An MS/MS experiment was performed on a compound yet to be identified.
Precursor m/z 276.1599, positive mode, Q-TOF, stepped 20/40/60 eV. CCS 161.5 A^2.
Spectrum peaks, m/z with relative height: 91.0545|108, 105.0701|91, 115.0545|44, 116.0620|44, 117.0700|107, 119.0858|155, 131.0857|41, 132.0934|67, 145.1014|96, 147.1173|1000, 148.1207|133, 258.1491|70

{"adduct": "[M+H]+", "neutral_mass": "275.1521", "precursor_ion": "C16H22NO3+", "diagnostic_ions": "91.0545 = benzyl/tropylium", "formula": "C16H21NO3", "rdbe": "7", "name": "1-{[2-(2,4,6-trimethylphenyl)ethyl]carbamoyl}cyclopropane-1-carboxylic acid", "smiles": "Cc1cc(C)c(CCNC(=O)C2(C(=O)O)CC2)c(C)c1"}
